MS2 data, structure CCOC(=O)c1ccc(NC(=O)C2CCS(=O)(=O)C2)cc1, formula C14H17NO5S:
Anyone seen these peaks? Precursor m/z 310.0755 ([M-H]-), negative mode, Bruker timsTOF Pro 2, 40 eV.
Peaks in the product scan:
<pre>
63.962 ; intensité 16
64.970 ; intensité 8
90.986 ; intensité 100
91.043 ; intensité 14
129.059 ; intensité 4
135.032 ; intensité 44
145.053 ; intensité 4
164.071 ; intensité 72
171.069 ; intensité 5
190.052 ; intensité 14
202.088 ; intensité 10
216.067 ; intensité 22
218.081 ; intensité 27
244.098 ; intensité 81
245.106 ; intensité 4
246.115 ; intensité 11
</pre>
CCS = 186.9
